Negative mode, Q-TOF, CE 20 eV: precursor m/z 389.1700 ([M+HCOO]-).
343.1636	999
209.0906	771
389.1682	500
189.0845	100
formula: C17H23F3N2O2
name: 3-[(2S)-1-hydroxy-3-phenylpropan-2-yl]-1-[4-(trifluoromethyl)cyclohexyl]urea
smiles: O=C(NC1CCC(C(F)(F)F)CC1)NC(CO)Cc1ccccc1
